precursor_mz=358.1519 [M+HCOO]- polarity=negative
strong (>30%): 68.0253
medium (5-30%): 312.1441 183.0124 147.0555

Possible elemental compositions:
C16H19N5O2 (-0.6 ppm), C15H24ClN3O2 (-6.4 ppm), C9H24N5O5P (+7.0 ppm), C14H18F3N5 (+7.2 ppm); 24 CHNOPSFCl formulas within 10 ppm
Top-ranked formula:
C16H19N5O2
Formula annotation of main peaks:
312.1441 C16H18N5O2-, 147.0555 C8H7N2O-, 68.0253 C2H2N3-
Identify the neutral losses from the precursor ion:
CH2O2 (formic acid from the adduct) to 312.1441
Substructures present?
amide; benzene ring
Structural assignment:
CC(=O)N1CCc2cc(C(=O)NCCCn3cncn3)ccc21
Which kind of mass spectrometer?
Bruker timsTOF Pro 2
Collision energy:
40 eV
Collision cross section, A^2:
189.4
